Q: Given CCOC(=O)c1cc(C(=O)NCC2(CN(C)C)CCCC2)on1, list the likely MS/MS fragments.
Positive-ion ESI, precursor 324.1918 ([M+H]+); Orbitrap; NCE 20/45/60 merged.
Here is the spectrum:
# S [> 30 %]
67.0540,95.0854,324.1919
# M [5–30 %]
46.0651,55.0541,58.0650,68.0129,93.0697,157.0243,168.0292,185.0558,279.1345
# W [≤ 5 %]
96.0443,113.0345,140.1434,197.0558
